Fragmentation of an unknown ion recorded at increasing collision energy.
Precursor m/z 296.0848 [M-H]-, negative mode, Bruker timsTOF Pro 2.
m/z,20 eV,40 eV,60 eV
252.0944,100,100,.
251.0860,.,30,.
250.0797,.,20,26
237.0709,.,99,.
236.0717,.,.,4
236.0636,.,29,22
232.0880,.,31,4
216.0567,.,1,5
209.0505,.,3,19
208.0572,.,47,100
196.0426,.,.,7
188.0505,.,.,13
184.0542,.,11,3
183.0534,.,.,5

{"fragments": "252.0944 C15H11FN3-, 250.0797 C15H9FN3-, 236.0636 C14H7FN3-, 232.0880 C15H10N3-", "formula": "C16H12FN3O2", "name": "7-fluoro-2-[2-(1-methyl-1H-pyrazol-5-yl)ethenyl]quinoline-4-carboxylic acid", "smiles": "Cn1nccc1C=Cc1cc(C(=O)O)c2ccc(F)cc2n1"}
